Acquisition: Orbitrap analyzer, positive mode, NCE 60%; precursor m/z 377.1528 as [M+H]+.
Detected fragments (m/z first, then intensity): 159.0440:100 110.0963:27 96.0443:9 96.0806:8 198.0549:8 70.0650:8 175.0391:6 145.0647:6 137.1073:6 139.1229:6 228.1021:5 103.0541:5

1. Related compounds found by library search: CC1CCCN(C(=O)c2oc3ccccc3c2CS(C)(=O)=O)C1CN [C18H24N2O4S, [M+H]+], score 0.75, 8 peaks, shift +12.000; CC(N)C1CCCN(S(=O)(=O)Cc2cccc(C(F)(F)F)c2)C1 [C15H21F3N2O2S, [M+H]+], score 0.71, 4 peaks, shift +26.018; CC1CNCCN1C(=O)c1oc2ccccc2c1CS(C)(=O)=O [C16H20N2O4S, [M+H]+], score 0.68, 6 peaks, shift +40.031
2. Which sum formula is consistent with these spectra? C19H24N2O4S
3. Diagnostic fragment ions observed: 70.0650 = pyrrolinium (proline/pyrrolidine immonium)
4. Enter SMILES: C1CCN(C2CCN(C(=O)c3oc4ccccc4c3CS(C)(=O)=O)C2)C1
